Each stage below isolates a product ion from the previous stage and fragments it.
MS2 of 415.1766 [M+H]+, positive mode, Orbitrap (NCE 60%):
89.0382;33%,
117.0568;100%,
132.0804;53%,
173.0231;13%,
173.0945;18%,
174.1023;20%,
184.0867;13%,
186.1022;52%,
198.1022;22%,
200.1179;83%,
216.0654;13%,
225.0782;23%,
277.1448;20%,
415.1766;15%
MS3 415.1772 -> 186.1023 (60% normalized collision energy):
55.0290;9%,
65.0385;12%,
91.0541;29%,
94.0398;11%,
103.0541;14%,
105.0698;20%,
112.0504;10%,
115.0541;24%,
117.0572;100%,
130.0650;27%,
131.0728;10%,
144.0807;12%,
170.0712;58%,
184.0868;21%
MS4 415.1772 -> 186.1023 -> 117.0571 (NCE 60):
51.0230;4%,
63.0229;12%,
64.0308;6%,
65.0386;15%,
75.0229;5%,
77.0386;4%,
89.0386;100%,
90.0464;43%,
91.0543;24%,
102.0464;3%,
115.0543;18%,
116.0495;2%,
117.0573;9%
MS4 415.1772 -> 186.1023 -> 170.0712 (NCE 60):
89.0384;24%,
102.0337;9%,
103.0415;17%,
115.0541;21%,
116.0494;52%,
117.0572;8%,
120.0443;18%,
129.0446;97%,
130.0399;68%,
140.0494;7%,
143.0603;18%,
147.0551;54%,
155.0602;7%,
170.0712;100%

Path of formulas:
C24H23N4O3+ -(C13H11NO3)-> C11H12N3+ -(CH4)-> C10H8N3+
Q: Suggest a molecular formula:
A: C24H22N4O3
Q: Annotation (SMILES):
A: Cc1ccc(-n2ccnc2N2CCN(C(=O)c3cc(=O)c4ccccc4o3)CC2)cc1
